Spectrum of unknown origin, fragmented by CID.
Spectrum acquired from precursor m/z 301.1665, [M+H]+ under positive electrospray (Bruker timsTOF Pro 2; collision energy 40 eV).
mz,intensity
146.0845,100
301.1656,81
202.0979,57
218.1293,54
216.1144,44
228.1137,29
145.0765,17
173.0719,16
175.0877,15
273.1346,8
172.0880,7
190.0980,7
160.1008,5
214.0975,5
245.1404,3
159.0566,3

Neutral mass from [M+H]+: 301.1665 - 1.0073 = 300.1592 Da.
Exam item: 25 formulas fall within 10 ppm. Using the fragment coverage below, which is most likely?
C9H20N10S -0.3 ppm, 76%
C16H20N4O2 +2.0 ppm, 100%
C14H25N2O3P -3.5 ppm, 85%
C9H17FN10O +7.1 ppm, 99%
Looks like C16H20N4O2 is the answer: fragments fit, +2.0 ppm, RDBE 9.
Given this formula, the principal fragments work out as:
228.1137 C13H14N3O+, loss of C3H7NO
218.1293 C12H16N3O+, loss of C4H5NO
216.1144 C12H14N3O+, loss of C4H7NO
202.0979 C11H12N3O+, loss of C5H9NO
146.0845 C9H10N2+, loss of C7H11N2O2
Fragment-to-structure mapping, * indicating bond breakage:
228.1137 *C(*)N(CC)C(=O)c1ccc2nc(C)n(C)c2c1
218.1293 *N(CC)C(=O)c1ccc2nc(C)n(C)c2c1
216.1144 *N(CC)C(=O)c1ccc2nc(C)n(C)c2c1
146.0845 *c1ccc2nc(C)n(C)c2c1
Compound: CCN(C(=O)c1ccc2nc(C)n(C)c2c1)C1CCNC1=O; Formula: C16H20N4O2
